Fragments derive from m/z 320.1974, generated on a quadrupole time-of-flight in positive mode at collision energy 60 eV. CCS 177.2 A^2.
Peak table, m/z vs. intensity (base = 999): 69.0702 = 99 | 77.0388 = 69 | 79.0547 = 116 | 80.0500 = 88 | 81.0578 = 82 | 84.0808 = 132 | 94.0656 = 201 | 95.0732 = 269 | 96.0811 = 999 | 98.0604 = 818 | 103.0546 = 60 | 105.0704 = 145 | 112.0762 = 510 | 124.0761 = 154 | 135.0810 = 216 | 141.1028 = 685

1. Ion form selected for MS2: [M+H]+
2. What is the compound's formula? C17H25N3O3
3. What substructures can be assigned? amide, methoxy, tertiary amine, benzene ring, piperidine
4. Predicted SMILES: COc1ccc(CCNC(=O)CN2CCC(C(N)=O)CC2)cc1
